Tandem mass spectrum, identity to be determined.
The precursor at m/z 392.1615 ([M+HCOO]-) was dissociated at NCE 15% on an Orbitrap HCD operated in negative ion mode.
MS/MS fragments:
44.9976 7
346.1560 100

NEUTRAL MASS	347.1634
FORMULA	C21H21N3O2
RDBE	13
SMILES	Cc1ccc(C(=O)NCCCNC(=O)c2cccc3ccccc23)cn1
NAME	6-methyl-N-{3-[(naphthalen-1-ylcarbonyl)amino]propyl}pyridine-3-carboxamide
